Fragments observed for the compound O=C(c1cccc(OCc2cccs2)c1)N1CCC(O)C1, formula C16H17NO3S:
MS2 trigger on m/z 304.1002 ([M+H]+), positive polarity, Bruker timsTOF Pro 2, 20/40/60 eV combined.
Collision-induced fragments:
92.026 | 78 C6H4O+; 97.011 | 1000 C5H5S+; 99.007 | 48; 120.021 | 57 C7H4O2+; 121.029 | 55 C7H5O2+; 207.090 | 39 C11H13NO3+; 217.032 | 52 C12H9O2S+; 304.101 | 349 C16H18NO3S+
